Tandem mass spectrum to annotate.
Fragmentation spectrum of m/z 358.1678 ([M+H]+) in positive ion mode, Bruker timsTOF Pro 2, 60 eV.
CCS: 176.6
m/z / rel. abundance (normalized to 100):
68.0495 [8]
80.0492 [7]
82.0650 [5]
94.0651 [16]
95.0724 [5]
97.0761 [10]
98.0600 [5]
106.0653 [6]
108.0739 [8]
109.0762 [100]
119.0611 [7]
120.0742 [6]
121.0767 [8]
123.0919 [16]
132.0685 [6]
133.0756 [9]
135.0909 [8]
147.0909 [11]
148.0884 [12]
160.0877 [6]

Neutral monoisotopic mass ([M+H]+): 358.1678 - 1.0073 = 357.1605 Da
There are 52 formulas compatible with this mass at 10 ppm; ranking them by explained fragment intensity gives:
C18H20FN5O2 +1.2 ppm, 94%
C15H21F2N5O3 -2.0 ppm, 94%
C12H22F3N5O4 -5.2 ppm, 94%
The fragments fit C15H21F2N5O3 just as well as C18H20FN5O2, but the true formula is C18H20FN5O2 (+1.2 ppm, RDBE 11).
Explained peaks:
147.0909 C9H11N2+, loss of C9H10FN3O2
133.0756 C8H9N2+, loss of C10H12FN3O2
109.0762 C6H9N2+, loss of C12H12FN3O2
97.0761 C5H9N2+, loss of C13H12FN3O2
94.0651 C6H8N+, loss of C12H13FN4O2
ID: Cc1nn(C)cc1C1OCCC1NCc1nc(-c2ccc(F)cc2)no1  FORMULA: C18H20FN5O2
A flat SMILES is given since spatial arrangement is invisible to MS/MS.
